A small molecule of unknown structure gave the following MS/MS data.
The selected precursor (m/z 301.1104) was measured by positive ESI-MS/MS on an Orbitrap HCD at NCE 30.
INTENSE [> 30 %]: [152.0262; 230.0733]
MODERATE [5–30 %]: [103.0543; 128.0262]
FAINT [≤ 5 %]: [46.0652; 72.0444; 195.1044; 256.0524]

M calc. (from [M+H]+): 301.1104 - 1.0073 = 300.1031 Da
formula_candidates=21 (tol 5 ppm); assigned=C17H17ClN2O; error=+0.6 ppm; rdbe=10
Proposed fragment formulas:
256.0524 C15H11ClNO+, loss of dimethylamine or ethylamine (C2H7N)
230.0733 C14H13ClN+, loss of C3H5NO
152.0262 C8H7ClN+, loss of C9H11NO
128.0262 C6H7ClN+, loss of C11H11NO
103.0543 C8H7+, loss of C9H11ClN2O
46.0652 C2H8N+, loss of C15H10ClNO
Q: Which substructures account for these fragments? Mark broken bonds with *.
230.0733 *Nc1ccc(Cl)cc1C(*)(C)c1ccccc1
128.0262 *Nc1ccc(Cl)cc1*
103.0543 *C(*)(C)c1ccccc1
Formula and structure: C17H17ClN2O; c1cccc(C2(C)OC(=NCC)Nc3ccc(Cl)cc32)c1
What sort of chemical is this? Organoheterocyclic compounds > Benzoxazines
